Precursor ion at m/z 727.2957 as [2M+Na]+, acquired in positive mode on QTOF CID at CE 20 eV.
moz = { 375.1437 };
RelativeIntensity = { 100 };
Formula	C19H20N4O3
Fragments	375.1437 C19H20N4NaO3+
